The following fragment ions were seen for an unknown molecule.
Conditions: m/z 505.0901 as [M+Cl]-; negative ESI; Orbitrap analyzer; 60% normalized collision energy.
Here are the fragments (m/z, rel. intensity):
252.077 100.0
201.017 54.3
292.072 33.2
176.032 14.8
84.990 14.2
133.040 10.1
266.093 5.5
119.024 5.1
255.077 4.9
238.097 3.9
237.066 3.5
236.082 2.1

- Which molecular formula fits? C23H17F3N4O4
- Which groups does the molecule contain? amide; benzene ring; pyridine; pyrimidine; trifluoromethyl
- Structure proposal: O=C(Cn1c(=O)n(Cc2ccccc2)c(=O)c2ncccc21)Nc1ccc(OC(F)(F)F)cc1
